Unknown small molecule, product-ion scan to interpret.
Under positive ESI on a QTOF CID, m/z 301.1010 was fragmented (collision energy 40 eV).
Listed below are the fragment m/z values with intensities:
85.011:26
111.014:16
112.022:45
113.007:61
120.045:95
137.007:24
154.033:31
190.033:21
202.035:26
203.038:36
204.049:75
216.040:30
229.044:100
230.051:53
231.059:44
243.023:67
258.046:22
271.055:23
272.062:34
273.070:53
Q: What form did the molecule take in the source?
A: [M+H]+
Q: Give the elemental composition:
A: C16H16N2O2S
Q: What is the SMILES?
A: CCOc1ccccc1-c1nc(-c2c(C)noc2C)cs1
Q: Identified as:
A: 4-[2-(2-ethoxyphenyl)-1,3-thiazol-4-yl]-3,5-dimethyl-1,2-oxazole
